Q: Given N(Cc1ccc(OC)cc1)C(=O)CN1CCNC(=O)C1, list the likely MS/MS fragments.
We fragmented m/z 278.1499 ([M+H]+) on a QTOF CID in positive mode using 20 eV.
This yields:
121.066,1.000
250.159,0.095
91.055,0.074
113.074,0.054
77.037,0.040
123.075,0.039
85.078,0.034
Collision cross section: 175.0
